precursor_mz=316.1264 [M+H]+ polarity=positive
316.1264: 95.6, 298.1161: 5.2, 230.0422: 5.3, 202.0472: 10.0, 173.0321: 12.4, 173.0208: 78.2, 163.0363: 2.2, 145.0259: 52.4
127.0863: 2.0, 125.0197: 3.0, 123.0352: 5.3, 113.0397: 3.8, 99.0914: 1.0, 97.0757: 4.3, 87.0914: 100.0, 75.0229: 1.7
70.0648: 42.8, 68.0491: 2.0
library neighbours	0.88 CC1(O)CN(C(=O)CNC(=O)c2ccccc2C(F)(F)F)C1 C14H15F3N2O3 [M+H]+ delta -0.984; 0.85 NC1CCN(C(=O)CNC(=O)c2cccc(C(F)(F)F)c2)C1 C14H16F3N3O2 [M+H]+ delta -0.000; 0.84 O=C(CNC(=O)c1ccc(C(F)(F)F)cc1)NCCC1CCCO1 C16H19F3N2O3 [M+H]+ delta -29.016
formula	C14H16F3N3O2
fragments	202.0472 C9H7F3NO+, 173.0208 C8H4F3O+, 145.0259 C7H4F3+, 87.0914 C4H11N2+, 70.0648 C4H8N+
groups	amide; secondary amine; benzene ring; pyrrolidine; trifluoromethyl
smiles	O=C(CNC(=O)c1cccc(C(F)(F)F)c1)NC1CCNC1
instrument	Orbitrap ID-X, MSn scans merged into one pseudo-MS2
collision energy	stepped or merged NCE 20/30/40/60
